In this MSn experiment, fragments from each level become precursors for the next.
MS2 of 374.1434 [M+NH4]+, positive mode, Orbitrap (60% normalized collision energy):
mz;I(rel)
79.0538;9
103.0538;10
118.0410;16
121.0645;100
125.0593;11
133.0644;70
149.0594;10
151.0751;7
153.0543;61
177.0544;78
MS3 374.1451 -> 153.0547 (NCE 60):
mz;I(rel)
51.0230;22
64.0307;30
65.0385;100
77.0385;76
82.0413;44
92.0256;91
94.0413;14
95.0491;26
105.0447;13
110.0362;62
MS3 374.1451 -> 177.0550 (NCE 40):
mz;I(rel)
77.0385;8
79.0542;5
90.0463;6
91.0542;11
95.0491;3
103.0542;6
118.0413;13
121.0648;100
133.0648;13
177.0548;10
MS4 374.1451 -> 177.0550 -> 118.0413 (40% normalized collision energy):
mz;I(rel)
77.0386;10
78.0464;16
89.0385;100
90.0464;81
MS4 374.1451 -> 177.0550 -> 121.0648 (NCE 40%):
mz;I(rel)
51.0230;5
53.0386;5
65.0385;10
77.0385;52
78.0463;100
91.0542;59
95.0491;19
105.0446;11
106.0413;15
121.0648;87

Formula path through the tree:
C16H24NO9+ -(C8H15NO6)-> C8H9O3+
C16H24NO9+ -(C6H15NO6)-> C10H9O3+ -(C2H3O2)-> C8H6O+
C16H24NO9+ -(C6H15NO6)-> C10H9O3+ -(C2O2)-> C8H9O+
1. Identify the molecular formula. C16H20O9
2. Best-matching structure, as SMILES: OCC1OC(Oc2cc(OC)ccc2C=CC(=O)O)C(O)C(O)C1O
3. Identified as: 2-beta-D-Glucopyranosyloxy-4-methoxy-cis-cinnamic acid
